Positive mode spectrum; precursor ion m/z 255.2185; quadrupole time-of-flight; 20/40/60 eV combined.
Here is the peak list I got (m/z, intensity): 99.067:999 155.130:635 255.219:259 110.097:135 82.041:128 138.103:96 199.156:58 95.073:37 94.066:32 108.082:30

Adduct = [M+H]+
Candidate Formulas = C13H26N4O (+2.2 ppm)
Formula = C13H26N4O
Fragments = 155.130 C7H15N4+, 138.103 C7H12N3+, 110.097 C7H12N+, 99.067 C3H7N4+, 82.041 C3H4N3+
Smiles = CCC(CC)(CO)NCc1cn(C(C)(C)C)nn1
